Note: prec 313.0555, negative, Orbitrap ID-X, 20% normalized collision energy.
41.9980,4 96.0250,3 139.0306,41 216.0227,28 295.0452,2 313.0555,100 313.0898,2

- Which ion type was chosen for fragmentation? [M-H]-
- Possible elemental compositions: C11H17Cl2F5 (+0.1 ppm), C14H15FO5S (+1.1 ppm), C13H13F2N2O3P (-1.3 ppm), C8H19N4O3PS2 (-2.7 ppm), C15H11FN4OS (-3.1 ppm); 37 CHNOPSFCl formulas within 5 ppm
- Give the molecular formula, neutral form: C15H11FN4OS
- Peaks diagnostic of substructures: 41.9980 = cyanate
- What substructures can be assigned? amide, pyridine, thiophene, aryl fluoride
- Structure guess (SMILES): O=C(NCc1nccnc1-c1ccsc1)c1cncc(F)c1
